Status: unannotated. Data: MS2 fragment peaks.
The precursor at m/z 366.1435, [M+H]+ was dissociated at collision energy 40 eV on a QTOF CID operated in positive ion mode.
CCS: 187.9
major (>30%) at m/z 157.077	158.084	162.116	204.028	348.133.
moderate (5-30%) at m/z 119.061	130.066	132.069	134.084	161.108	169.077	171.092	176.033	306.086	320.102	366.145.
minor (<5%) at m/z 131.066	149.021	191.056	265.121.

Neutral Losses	H2O (water) to 348.133
Formula	C18H18F3N3O2
Smiles	O=C(Nc1ccccc1N1CCCC1)c1ccnc(OCC(F)(F)F)c1
Name	N-[2-(pyrrolidin-1-yl)phenyl]-2-(2,2,2-trifluoroethoxy)pyridine-4-carboxamide
